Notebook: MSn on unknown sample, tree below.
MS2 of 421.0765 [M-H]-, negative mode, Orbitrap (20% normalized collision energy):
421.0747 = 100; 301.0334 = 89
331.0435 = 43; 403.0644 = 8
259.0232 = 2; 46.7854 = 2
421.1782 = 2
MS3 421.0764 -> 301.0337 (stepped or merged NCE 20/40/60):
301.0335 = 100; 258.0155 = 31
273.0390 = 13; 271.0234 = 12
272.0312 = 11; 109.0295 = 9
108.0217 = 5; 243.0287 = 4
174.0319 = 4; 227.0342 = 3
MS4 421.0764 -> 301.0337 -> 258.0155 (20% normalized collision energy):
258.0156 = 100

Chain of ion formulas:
C19H17O11- -(C4H8O4)-> C15H9O7- -(C2H3O)-> C13H6O6-
FORMULA	C19H18O11
NAME	Mangiferin
SMILES	O=c1c2cc(O)c(O)cc2oc2cc(O)c(C3OC(CO)C(O)C(O)C3O)c(O)c12
REPORTED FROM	Mangifera indica, Salacia reticulata, Hypericum sampsonii, Hypericum perforatum and 94 more
